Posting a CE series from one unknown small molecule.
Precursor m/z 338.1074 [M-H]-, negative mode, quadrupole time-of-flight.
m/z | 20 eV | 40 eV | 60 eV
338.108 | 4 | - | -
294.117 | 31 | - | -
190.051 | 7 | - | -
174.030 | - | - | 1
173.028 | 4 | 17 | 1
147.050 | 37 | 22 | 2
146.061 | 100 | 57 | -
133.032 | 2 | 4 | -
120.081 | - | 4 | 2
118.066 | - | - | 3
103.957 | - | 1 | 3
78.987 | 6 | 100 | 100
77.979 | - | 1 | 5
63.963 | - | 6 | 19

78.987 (CH3O2S-) becomes the base peak at high energy, while 146.061 (C9H8NO-) holds that role at low energy.
Question: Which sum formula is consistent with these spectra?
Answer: C16H21NO5S
Question: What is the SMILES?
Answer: CC(C(=O)O)c1cccc(NC(=O)CS(=O)(=O)C2CCCC2)c1
Question: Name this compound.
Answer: 2-{3-[2-(cyclopentanesulfonyl)acetamido]phenyl}propanoic acid
